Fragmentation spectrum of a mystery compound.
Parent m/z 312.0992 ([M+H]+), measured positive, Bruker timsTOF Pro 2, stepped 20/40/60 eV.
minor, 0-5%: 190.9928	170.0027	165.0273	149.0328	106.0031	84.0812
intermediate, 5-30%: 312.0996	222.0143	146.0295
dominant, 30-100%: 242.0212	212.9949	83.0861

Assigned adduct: [M+H]+. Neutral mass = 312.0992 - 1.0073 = 311.0919 Da.
51 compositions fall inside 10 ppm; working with C11H16F3N3O2S (+1.3 ppm; RDBE 4).
Fragment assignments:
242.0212 C6H7F3N3O2S+, loss of C5H10
222.0143 C6H6F2N3O2S+, loss of C5H11F
212.9949 C5H4F3N2O2S+, loss of C6H13N
149.0328 C5H4F3N2+, loss of C6H13NO2S
83.0861 C6H11+, loss of C5H6F3N3O2S
Fragment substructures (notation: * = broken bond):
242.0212 *CN(*)S(=O)(=O)c1cn(C)nc1C(F)(F)F
212.9949 *S(=O)(=O)c1cn(C)nc1C(F)(F)F
149.0328 *c1cn(C)nc1C(F)(F)F
83.0861 *CCCC(*)(C)C
Output: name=4-[(2,2-dimethylpyrrolidin-1-yl)sulfonyl]-1-methyl-3-(trifluoromethyl)-1H-pyrazole; formula=C11H16F3N3O2S; smiles=Cn1cc(S(=O)(=O)N2CCCC2(C)C)c(C(F)(F)F)n1
